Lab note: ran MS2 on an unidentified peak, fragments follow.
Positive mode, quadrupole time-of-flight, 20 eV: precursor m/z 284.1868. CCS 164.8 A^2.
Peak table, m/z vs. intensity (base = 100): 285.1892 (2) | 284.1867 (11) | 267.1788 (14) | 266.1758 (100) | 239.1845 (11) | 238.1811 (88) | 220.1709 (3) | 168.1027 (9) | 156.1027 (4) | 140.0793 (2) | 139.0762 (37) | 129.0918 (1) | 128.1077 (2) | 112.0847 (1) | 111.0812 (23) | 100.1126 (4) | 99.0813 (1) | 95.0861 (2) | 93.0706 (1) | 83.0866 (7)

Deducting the [M+H]+ adduct from the precursor gives 284.1868 - 1.0073 = 283.1795 Da.
With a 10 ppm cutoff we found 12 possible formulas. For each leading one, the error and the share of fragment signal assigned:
C15H25NO4 +4.1 ppm, 88%
C10H26ClN5O2 +7.1 ppm, 61%
C9H26N5O3P +7.8 ppm, 63%
The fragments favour C15H25NO4 (+4.1 ppm; RDBE 4).
Assign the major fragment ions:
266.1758 C15H24NO3+, loss of water (H2O)
238.1811 C14H24NO2+, loss of formic acid (or H2O + CO) (CH2O2)
168.1027 C9H14NO2+, loss of C6H12O2
156.1027 C8H14NO2+, loss of C7H12O2
139.0762 C8H11O2+, loss of C7H15NO2
111.0812 C7H11O+, loss of C8H15NO3
100.1126 C6H14N+, loss of C9H12O4
83.0866 C6H11+, loss of C9H15NO4
Fragmentation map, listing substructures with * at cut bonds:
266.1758 *C(=O)C(CC)(CC)CNC(=O)C12CCCC1OCC2
238.1811 *C(CC)(CC)CNC(=O)C12CCCC1OCC2
168.1027 *CNC(=O)C12CCCC1OCC2
156.1027 *NC(=O)C12CCCC1OCC2
Conclusion: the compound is OC(=O)C(CC)(CC)CNC(=O)C12CCCC1OCC2, formula C15H25NO4.
